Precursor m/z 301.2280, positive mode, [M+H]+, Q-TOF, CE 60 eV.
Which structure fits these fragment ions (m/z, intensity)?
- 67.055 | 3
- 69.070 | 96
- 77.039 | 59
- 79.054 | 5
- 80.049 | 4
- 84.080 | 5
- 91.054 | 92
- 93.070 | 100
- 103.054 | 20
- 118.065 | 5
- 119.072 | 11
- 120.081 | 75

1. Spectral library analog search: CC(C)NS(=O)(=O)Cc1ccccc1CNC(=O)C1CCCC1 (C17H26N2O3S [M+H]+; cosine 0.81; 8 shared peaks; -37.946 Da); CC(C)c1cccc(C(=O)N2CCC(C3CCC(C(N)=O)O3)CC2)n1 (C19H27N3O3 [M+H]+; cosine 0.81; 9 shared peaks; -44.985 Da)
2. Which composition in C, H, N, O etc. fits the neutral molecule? C19H28N2O
3. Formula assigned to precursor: C19H29N2O+
4. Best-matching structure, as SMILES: O=C(NCc1ccc(CN2CCCCC2)cc1)C1CCCC1
